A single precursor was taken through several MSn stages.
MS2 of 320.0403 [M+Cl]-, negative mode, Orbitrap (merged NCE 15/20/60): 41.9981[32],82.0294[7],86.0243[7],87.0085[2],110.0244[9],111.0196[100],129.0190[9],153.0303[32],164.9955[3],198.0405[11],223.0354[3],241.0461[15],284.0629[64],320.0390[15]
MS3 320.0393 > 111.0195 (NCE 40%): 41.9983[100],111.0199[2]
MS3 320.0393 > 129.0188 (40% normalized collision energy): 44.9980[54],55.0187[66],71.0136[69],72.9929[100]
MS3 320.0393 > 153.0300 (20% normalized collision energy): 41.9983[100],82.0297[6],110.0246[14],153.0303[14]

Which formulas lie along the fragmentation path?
C9H11ClN5O6- -(C5H8ClN3O4)-> C4H3N2O2-
C9H11ClN5O6- -(C3H6ClN3O3)-> C6H5N2O3-
Formula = C9H11N5O6
Smiles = [N-]=[N+]=NC1(CO)OC(n2ccc(=O)[nH]c2=O)C(O)C1O
